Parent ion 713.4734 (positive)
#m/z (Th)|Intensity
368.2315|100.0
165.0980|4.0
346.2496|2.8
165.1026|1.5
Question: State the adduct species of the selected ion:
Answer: [2M+Na]+
Question: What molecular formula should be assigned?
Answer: C20H31N3O2
Question: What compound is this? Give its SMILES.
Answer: Cc1ccccc1C(NC(=O)N1CCC(CC(N)=O)CC1)C(C)(C)C
Question: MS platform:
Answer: Bruker timsTOF Pro 2
Question: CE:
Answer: stepped 20/40/60 eV
Question: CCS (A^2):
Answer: 263.5
